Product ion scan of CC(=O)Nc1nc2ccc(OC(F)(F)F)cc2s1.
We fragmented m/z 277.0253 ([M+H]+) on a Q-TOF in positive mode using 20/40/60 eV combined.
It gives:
strong (>30%): 235.0164
medium (5-30%): 277.0259 138.0251 166.0202
weak (<5%): 208.0044 192.9936 164.0326 150.0254
CCS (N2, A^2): 152.2
